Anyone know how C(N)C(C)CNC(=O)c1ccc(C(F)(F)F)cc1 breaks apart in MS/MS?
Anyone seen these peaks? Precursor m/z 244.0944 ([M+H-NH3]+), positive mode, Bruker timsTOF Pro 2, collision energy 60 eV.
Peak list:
strong (>30%): 145.0272
medium (5-30%): 125.0209 95.0300
weak (<5%): 173.0221 75.0234
Ion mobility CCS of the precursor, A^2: 149.6
